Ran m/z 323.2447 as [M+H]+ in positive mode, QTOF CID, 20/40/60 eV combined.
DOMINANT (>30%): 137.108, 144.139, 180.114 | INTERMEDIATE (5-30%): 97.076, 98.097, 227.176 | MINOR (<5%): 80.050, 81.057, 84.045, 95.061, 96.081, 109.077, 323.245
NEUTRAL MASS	322.2369
PRECURSOR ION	C17H31N4O2+
FRAGMENTS	180.114 C9H14N3O+; 144.139 C8H18NO+; 137.108 C8H13N2+
FORMULA	C17H30N4O2
SMILES	CCOCC1CCCN(C(=O)NC(C)Cn2nc(C)cc2C)C1
